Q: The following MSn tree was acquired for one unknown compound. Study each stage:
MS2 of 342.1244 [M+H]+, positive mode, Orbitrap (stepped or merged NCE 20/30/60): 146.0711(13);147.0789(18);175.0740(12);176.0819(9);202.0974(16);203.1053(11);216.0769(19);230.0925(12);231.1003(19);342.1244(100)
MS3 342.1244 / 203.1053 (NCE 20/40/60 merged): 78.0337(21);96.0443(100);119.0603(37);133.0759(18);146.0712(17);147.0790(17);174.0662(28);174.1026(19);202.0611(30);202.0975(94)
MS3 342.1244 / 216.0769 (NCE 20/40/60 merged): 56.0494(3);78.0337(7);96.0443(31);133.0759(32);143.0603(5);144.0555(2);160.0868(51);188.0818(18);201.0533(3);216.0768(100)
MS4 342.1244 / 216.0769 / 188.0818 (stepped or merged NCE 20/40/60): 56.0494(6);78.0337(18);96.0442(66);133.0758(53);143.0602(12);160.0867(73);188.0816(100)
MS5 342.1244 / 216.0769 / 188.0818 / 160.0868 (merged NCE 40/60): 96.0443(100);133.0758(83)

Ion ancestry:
C18H17FN3O3+, minus C7H4FO2 gives C11H13N3O+
C18H17FN3O3+, minus C7H7FO gives C11H10N3O2+, minus CO gives C10H10N3O+, minus CO gives C9H10N3+
{"formula": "C18H16FN3O3", "smiles": "Cc1nc2ccccn2c(=O)c1NC(=O)C(C)Oc1ccccc1F"}
